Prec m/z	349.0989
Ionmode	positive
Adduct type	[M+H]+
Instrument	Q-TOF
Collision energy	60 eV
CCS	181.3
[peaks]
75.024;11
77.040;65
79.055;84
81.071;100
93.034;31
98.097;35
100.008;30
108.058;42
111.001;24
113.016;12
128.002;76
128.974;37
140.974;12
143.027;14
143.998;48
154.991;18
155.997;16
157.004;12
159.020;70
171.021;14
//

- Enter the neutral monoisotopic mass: 348.0911
- Composition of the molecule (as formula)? C14H21ClN2O4S
- Any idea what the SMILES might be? COc1cc(Cl)c(S(=O)(=O)NC2CCCCC2N)cc1OC
